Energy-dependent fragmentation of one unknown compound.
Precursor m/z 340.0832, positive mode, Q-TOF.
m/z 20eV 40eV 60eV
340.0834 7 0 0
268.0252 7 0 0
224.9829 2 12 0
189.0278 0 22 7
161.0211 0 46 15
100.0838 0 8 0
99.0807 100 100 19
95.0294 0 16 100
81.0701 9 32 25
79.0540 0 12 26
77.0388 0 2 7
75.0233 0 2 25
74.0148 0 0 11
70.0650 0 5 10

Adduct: [M+H]+
Fragments: 224.9829 C7H4F3O3S+, 161.0211 C7H4F3O+, 99.0807 C6H11O+, 81.0701 C6H9+, 79.0540 C6H7+, 75.0233 C6H3+, 74.0148 C6H2+
Formula: C13H16F3NO4S
Smiles: N(C(C)C1CCCO1)S(=O)(=O)c1cccc(OC(F)(F)F)c1
